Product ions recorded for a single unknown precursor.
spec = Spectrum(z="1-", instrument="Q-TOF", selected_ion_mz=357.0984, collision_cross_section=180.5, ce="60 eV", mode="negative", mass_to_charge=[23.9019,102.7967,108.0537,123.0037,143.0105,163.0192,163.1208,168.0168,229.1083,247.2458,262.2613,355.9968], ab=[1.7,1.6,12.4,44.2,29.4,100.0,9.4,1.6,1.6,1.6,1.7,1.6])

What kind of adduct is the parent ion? [M-H]-. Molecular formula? C15H14F4N4O2. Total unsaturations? 9. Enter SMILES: O=C(NCC1CCOC1c1ncn[nH]1)c1ccc(F)cc1C(F)(F)F.
